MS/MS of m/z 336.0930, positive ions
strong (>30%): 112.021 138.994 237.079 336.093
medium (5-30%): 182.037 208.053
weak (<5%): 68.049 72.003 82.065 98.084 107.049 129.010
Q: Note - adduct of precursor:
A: [M+H]+
Q: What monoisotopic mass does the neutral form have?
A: 335.0859
Q: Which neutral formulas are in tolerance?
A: C16H18ClN3OS (-0.6 ppm), C13H13N5O6 (-2.6 ppm), C12H16F2N3O4P (+3.2 ppm), C9H15ClFN9S (+4.0 ppm), C11H13ClF3N7 (-4.7 ppm); 36 CHNOPSFCl formulas within 5 ppm
Q: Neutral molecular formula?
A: C16H18ClN3OS
Q: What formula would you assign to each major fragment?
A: 237.079 C12H14ClN2O+, 208.053 C11H11ClNO+, 182.037 C9H9ClNO+, 138.994 C7H4ClO+, 112.021 C5H6NS+
Q: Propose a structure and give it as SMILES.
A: Cc1csc(CN2CCN(C(=O)c3cccc(Cl)c3)CC2)n1
Q: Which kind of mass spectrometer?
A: Orbitrap ID-X
Q: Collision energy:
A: NCE 20/30/60 merged
